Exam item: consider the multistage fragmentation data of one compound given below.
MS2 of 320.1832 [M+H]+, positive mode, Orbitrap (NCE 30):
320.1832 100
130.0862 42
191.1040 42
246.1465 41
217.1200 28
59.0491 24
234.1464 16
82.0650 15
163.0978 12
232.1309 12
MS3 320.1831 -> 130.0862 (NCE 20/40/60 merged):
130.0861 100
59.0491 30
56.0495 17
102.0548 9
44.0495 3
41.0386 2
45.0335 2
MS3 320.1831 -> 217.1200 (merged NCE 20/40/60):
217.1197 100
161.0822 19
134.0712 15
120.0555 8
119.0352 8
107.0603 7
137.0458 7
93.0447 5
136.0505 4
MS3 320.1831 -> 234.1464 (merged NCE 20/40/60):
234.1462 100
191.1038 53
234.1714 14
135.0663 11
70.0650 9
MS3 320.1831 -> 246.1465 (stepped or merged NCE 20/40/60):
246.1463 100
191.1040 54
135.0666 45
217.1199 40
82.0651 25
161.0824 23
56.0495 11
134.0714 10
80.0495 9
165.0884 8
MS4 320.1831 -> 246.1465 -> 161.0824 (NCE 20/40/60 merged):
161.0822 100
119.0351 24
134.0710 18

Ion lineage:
C14H22N7O2+ -(C8H10N6)-> C6H12NO2+
C14H22N7O2+ -(C4H9NO2)-> C10H13N6+
C14H22N7O2+ -(C4H6O2)-> C10H16N7+
C14H22N7O2+ -(C3H6O2)-> C11H16N7+
FORMULA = C14H21N7O2
SMILES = CCOCC(=O)N1CCN(c2ncnc3c2nnn3CC)CC1
